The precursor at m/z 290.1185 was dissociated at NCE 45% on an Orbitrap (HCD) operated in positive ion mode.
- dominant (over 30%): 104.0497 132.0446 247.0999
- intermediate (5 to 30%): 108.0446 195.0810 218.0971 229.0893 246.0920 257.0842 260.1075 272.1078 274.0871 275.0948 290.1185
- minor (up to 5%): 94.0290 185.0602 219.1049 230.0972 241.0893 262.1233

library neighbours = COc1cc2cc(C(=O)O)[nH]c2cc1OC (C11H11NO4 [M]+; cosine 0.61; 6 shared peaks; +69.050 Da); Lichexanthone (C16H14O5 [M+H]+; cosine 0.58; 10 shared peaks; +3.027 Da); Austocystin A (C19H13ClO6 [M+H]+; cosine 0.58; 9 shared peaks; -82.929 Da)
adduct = [M+H]+
candidate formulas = C12H15N7S (+0.9 ppm), C8H18ClF2N5O2 (-1.7 ppm), C19H15NO2 (+3.3 ppm), C9H22ClFN3O2P (-3.4 ppm), C9H13F2N7O2 (+4.7 ppm); 17 CHNOPSFCl formulas within 5 ppm
formula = C19H15NO2
fragments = 247.0999 C17H13NO+, 246.0920 C17H12NO+, 229.0893 C17H11N+, 132.0446 C8H6NO+, 104.0497 C7H6N+
smiles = COc1ccc2cc(C(=O)C=Cc3cccnc3)ccc2c1
